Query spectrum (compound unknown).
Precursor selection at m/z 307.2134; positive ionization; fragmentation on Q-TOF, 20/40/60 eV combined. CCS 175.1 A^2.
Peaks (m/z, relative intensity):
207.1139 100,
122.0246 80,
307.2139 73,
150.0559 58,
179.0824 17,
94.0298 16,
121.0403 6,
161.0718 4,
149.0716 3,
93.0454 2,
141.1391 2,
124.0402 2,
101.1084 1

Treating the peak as [M+H]+ leaves a neutral of 307.2134 - 1.0073 = 306.2061 Da.
Exam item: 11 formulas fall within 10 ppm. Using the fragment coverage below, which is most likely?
C9H26N10S -0.5 ppm, 61%
C16H26N4O2 +1.8 ppm, 100%
C15H31ClN2O2 -4.2 ppm, 6%
C11H27ClN8 +4.6 ppm, 51%
m/z 122.0246 -> C6H4NO2+ (from C16H26N4O2); no match within C9H26N10S.
The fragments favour C16H26N4O2 (+1.8 ppm; RDBE 6).
Fragment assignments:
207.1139 C11H15N2O2+, loss of C5H12N2
179.0824 C9H11N2O2+, loss of C7H16N2
150.0559 C8H8NO2+, loss of C8H19N3
122.0246 C6H4NO2+, loss of C10H23N3
94.0298 C5H4NO+, loss of C11H23N3O
Structural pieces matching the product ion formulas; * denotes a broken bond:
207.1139 *C(C)CNC(=O)c1cccnc1OCC
179.0824 *CNC(=O)c1cccnc1OCC
150.0559 *C(=O)c1cccnc1OCC
122.0246 *Oc1ncccc1C(*)=O
We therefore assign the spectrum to CCOc1ncccc1C(=O)NCC(C)N1CCN(C)CC1, a compound of formula C16H26N4O2.
